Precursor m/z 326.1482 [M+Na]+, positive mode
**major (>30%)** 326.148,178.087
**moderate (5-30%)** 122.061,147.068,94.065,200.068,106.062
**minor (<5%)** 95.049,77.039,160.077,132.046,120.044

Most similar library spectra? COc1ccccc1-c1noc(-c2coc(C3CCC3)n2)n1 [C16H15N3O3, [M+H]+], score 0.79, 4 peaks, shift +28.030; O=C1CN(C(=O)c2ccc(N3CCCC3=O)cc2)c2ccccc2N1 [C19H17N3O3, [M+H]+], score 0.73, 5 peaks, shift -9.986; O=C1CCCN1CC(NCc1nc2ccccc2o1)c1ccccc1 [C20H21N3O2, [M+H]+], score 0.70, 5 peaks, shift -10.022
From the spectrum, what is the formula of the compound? C16H21N3O3
What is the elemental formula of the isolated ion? C16H21N3NaO3+
Formula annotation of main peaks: 200.068 C10H11NNaO2+; 178.087 C10H12NO2+; 147.068 C9H9NO+; 122.061 C7H8NO+; 94.065 C6H8N+
Informative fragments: 77.039 = phenyl
Structure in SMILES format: c1ccc2c(c1)OC(CO)CN2Cc1nc(CC(C)C)no1
Proper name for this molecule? (4-{[3-(2-methylpropyl)-1,2,4-oxadiazol-5-yl]methyl}-3,4-dihydro-2H-1,4-benzoxazin-2-yl)methanol
MS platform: Bruker timsTOF Pro 2
Collision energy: stepped 20/40/60 eV
Collision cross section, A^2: 173.8
